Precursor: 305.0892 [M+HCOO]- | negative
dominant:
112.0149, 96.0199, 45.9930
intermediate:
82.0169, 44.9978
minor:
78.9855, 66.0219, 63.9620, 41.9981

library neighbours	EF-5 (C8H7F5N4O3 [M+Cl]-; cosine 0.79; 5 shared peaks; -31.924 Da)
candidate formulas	C11H20Cl2F2 (-0.1 ppm), C12H12N4O3 (+0.2 ppm), C12H20O2S2 (+2.0 ppm), C7H15F3N4OS (-3.3 ppm); 11 CHNOPSFCl formulas within 5 ppm
formula	C12H12N4O3
fragments	112.0149 C3H2N3O2-, 96.0199 C3H2N3O-, 82.0169 C3H2N2O-, 45.9930 NO2-
class	Allyl-type 1,3-dipolar organic compounds / Organic nitro compounds
name	Benznidazole
smiles	O=C(Cn1ccnc1[N+](=O)[O-])NCc1ccccc1
instrument	Orbitrap ID-X
collision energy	60% (normalized)
